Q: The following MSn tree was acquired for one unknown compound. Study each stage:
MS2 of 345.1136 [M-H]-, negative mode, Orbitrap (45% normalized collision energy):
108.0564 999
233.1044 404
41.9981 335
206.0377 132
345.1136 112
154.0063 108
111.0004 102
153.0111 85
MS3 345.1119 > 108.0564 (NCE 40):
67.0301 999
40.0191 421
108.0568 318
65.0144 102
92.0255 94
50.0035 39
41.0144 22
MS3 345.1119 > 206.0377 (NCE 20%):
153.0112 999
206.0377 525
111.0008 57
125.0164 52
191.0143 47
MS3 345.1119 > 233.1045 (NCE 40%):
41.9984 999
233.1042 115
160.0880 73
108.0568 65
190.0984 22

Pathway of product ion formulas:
C17H18ClN4O2- -(C12H12ClNO2)-> C5H6N3-
C17H18ClN4O2- -(C6H9N3O)-> C11H9ClNO-
C17H18ClN4O2- -(C6H5Cl)-> C11H13N4O2-
Formula	C17H19ClN4O2
Smiles	Cc1nccc(NC2COCCC2NC(=O)c2ccc(Cl)cc2)n1
